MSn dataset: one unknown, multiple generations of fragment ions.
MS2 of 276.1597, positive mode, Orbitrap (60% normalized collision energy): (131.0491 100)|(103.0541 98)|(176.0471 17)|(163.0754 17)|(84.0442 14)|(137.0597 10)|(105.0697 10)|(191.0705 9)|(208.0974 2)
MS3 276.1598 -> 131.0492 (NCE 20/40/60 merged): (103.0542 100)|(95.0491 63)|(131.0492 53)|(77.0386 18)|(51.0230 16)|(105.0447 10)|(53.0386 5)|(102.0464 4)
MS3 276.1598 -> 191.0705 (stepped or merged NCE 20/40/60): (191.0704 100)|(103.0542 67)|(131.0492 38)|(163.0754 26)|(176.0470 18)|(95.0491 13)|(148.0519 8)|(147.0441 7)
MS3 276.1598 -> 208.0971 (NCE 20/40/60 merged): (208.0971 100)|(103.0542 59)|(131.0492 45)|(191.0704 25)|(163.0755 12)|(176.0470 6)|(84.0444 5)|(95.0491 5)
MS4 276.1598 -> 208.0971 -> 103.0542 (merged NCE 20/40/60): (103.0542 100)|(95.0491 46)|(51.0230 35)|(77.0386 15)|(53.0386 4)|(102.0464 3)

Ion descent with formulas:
C16H22NO3+ -(C7H15NO2)-> C9H7O+
C16H22NO3+ -(C5H11N)-> C11H11O3+
C16H22NO3+ -(C5H8)-> C11H14NO3+ -(C3H7NO3)-> C8H7+
Question: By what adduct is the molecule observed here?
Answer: [M+H]+
Question: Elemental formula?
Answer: C16H21NO3
Question: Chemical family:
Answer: Pyrrolidines / Phenylpyrrolidines
Question: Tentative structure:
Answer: COc1ccc(C2CNC(=O)C2)cc1OC1CCCC1
Question: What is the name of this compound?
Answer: Rolipram
